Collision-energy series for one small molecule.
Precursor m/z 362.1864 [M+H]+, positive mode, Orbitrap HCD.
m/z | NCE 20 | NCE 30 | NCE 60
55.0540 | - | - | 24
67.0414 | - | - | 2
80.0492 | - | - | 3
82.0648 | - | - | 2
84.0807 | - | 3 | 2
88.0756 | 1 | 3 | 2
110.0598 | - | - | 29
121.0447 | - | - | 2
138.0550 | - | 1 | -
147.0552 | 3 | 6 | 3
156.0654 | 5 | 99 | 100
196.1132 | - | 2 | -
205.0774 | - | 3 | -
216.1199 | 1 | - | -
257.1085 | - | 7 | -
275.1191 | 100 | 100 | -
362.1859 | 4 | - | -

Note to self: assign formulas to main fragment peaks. 275.1191 C15H16FN2O2+; 110.0598 C6H8NO+; 55.0540 C4H7+. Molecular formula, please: C19H24FN3O3. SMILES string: CCCc1nc(C(=O)NCC(c2ccc(F)cc2)N2CCOCC2)co1.
